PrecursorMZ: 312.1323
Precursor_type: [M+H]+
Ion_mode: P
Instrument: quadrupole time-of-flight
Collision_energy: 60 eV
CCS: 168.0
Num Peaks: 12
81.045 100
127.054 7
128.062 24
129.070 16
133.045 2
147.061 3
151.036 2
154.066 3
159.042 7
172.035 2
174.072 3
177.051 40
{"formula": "C15H16F3N3O", "groups": "alcohol, tertiary amine, benzene ring, pyrrolidine, imidazole, trifluoromethyl", "smiles": "OC1CC(c2cccc(C(F)(F)F)c2)N(Cc2c[nH]cn2)C1"}
